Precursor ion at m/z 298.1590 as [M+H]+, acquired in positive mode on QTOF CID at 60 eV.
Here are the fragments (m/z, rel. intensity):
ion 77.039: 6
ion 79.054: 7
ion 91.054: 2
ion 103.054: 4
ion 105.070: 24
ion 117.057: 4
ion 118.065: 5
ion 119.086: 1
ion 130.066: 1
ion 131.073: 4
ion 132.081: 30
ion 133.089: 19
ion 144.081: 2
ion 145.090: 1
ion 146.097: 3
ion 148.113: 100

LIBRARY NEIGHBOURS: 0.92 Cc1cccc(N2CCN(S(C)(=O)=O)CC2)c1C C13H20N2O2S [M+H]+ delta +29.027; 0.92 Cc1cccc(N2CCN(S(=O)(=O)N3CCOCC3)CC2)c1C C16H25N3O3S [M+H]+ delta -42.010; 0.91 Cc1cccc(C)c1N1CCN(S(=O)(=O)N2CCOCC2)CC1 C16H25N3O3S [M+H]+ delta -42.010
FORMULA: C14H23N3O2S
FRAGMENTS: 148.113 C10H14N+; 133.089 C9H11N+; 132.081 C9H10N+; 118.065 C8H8N+; 117.057 C8H7N+; 105.070 C8H9+; 103.054 C8H7+; 77.039 C6H5+
DIAGNOSTIC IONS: 77.039 = phenyl
SMILES: Cc1cccc(C)c1N1CCN(S(=O)(=O)N(C)C)CC1
